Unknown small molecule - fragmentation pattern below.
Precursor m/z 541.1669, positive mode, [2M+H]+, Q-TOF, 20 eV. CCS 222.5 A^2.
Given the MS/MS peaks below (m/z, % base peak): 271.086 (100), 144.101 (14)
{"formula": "C10H14N4O3S", "smiles": "COC(=O)C1(C)CCN(C(=O)Nc2nncs2)C1"}
